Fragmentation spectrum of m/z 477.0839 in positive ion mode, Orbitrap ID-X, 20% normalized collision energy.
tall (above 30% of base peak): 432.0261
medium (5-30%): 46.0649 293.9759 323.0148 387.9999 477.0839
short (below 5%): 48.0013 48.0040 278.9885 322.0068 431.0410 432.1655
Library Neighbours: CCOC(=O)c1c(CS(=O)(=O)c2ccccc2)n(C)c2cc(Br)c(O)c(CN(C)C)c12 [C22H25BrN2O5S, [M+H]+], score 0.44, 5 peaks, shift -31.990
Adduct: [M+H]+
Neutral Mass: 476.0769
Formula: C22H25BrN2O3S
Neutral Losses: C2H7N (dimethylamine or ethylamine) to 432.0261
Class: Indolecarboxylic acids and derivatives
Smiles: CCOC(=O)c1c(CSc2ccccc2)n(C)c2cc(Br)c(O)c(CN(C)C)c12
Name: Arbidol
